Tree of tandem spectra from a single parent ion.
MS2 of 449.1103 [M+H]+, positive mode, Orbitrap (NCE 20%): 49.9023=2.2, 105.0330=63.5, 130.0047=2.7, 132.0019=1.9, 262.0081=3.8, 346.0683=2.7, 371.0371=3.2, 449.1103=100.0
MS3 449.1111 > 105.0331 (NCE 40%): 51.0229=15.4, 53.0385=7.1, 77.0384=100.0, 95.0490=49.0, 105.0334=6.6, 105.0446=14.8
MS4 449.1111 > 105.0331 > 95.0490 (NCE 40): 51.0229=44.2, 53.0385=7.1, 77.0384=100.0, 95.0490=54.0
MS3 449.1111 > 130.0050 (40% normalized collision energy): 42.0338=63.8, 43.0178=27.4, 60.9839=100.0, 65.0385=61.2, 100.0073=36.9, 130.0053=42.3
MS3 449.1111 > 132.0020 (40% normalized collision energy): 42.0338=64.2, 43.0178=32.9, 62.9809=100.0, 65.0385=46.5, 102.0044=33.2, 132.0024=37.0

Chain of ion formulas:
C23H21N4O2S2+ -(C16H16N4OS2)-> C7H5O+
Formula	C23H20N4O2S2
Smiles	COc1ccc(-c2c(C)sc(=NC(=O)c3ccccc3)n2-c2cnc(SC)nc2)cc1
